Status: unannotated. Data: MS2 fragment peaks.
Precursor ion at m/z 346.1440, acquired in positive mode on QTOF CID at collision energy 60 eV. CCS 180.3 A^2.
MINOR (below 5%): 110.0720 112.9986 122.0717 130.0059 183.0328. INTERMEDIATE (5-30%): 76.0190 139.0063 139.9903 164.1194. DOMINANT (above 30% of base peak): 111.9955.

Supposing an [M+H]+ ion, M works out to 346.1440 - 1.0073 = 345.1367 Da.
Accurate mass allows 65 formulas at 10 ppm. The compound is C17H20ClN5O (+3.1 ppm, 10 rings plus double bonds).
Fragment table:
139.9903 C6H3ClNO+, loss of C11H18N4
139.0063 C6H4ClN2+, loss of C11H17N3O
111.9955 C5H3ClN+, loss of C12H18N4O
76.0190 C5H2N+, loss of C12H19ClN4O
Best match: CC1(c2cc(N3CCN(C(=O)c4ccc(Cl)cn4)CC3)[nH]n2)CC1 [C17H20ClN5O]
